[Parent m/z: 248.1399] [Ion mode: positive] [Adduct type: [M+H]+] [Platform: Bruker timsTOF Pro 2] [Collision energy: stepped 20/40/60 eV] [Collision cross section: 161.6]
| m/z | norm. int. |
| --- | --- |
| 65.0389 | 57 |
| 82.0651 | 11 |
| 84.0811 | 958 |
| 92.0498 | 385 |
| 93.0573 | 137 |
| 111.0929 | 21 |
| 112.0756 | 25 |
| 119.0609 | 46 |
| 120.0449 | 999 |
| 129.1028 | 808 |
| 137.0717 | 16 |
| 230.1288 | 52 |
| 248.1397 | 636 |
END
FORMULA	C13H17N3O2
SMILES	O=C(Cc1cccnc1)NC1CCCCNC1=O
